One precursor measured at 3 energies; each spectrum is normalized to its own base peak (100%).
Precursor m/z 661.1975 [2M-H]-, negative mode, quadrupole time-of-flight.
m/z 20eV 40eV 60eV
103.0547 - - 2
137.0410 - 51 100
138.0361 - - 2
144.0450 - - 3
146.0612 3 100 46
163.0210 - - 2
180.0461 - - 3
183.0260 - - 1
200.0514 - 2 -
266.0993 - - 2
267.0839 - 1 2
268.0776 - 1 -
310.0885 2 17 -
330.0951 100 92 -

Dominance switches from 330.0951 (C18H14F2NO3-) to 137.0410 (C8H6FO-) across the collision energy range.
1. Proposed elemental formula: C18H15F2NO3
2. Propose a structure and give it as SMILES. O=C(O)CC(NC(=O)C1Cc2ccccc21)c1ccc(F)cc1F
